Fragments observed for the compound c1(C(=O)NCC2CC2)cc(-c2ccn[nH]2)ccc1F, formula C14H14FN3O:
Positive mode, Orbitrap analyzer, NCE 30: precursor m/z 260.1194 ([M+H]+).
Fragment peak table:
strong (>30%): 189.046
medium (5-30%): 55.054 163.066 206.072
weak (<5%): 161.051
